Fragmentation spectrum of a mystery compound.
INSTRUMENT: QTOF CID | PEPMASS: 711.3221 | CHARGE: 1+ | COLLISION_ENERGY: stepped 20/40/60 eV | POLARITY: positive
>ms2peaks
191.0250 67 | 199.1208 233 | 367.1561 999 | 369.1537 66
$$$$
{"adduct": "[2M+Na]+", "formula": "C18H24N4OS", "smiles": "Cc1csc(C(C)NC(=O)NC2CCCN(c3ccccc3)C2)n1"}
